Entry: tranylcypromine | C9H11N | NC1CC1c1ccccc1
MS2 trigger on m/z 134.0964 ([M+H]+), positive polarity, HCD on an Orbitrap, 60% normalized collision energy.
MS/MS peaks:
strong (>30%): 91.054 [C7H7+] 115.054
medium (5-30%): 65.038
weak (<5%): 89.038 [C7H5+] 116.062 [C9H8+] 117.070 [C9H9+]
